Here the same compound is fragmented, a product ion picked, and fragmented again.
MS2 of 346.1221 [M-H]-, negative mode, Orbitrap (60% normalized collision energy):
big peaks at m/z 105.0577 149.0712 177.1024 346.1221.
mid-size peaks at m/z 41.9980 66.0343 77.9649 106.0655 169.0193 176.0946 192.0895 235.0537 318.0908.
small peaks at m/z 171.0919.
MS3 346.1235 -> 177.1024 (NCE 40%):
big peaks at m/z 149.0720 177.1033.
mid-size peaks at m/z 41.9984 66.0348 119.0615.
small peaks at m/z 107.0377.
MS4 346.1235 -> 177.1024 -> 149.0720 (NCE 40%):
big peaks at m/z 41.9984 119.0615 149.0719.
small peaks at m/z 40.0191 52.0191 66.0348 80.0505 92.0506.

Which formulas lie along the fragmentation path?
C17H20N3O3S- -(C7H7NO2S)-> C10H13N2O- -(C2H4)-> C8H9N2O-
Formula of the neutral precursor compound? C17H21N3O3S
What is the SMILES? CCN1CCCn2cc(S(=O)(=O)Nc3cccc(C)c3)cc2C1=O
Identify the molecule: 2-ETHYL-N-(3-METHYLPHENYL)-1-OXO-1H,2H,3H,4H,5H-PYRROLO[1,2-A][1,4]DIAZEPINE-8-SULFONAMIDE
